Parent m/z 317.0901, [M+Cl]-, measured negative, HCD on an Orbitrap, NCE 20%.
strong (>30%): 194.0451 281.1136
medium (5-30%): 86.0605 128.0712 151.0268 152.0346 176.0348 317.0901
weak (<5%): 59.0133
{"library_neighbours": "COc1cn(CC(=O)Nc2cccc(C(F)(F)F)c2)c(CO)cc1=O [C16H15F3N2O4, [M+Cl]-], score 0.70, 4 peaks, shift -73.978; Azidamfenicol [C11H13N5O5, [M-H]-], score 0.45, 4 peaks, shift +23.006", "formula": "C13H18N2O5", "neutral_losses": "ClH (hydrogen chloride) to 281.1136", "rdbe": "6", "smiles": "C(O)C(NC(=O)C(C)C)C(O)c1ccc([N+](=O)[O-])cc1", "name": "Corynecin III"}
